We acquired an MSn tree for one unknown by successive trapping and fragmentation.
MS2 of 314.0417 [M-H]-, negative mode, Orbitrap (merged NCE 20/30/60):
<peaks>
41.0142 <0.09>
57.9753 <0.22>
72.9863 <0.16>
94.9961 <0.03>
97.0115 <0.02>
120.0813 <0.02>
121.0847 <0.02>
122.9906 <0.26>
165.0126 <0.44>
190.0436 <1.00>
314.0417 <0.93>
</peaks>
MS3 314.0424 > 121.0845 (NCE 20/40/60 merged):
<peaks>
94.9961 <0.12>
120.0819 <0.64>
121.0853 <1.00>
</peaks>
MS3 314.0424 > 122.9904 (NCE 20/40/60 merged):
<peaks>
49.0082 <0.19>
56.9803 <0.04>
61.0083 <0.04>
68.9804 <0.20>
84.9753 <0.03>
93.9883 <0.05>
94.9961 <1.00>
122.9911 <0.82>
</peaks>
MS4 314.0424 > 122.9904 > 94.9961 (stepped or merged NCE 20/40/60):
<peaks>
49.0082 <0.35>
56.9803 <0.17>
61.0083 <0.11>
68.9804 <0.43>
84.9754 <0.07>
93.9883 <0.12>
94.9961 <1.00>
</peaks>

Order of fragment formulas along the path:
C15H12N3OS2- -(C9H9N3S)-> C6H3OS- -(CO)-> C5H3S-
Elemental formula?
C15H13N3OS2
Tentative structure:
c1ccc(CC(=O)Nc2nnc(Cc3ccccc3)s2)s1
